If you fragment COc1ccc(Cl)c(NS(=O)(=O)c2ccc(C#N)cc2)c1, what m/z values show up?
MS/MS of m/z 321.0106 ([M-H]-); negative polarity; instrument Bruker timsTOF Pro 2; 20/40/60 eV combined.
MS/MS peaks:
118.030 | 7
177.046 | 7
178.054 | 14
205.041 | 27
206.049 | 50
257.048 | 12
305.987 | 6
321.011 | 100
